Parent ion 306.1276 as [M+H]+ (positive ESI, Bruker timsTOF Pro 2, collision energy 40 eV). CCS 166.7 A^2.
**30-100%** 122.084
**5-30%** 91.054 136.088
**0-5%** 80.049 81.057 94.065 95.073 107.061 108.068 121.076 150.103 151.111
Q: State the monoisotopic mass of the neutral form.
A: 305.1198
Q: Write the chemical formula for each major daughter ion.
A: 136.088 C7H10N3+; 122.084 C7H10N2+; 91.054 C7H7+
Q: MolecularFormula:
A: C15H19N3O2S
Q: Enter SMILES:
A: Cc1ccc(NS(=O)(=O)Cc2ccccc2)c(N(C)C)n1
Q: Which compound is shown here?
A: N-[2-(dimethylamino)-6-methylpyridin-3-yl]-1-phenylmethanesulfonamide
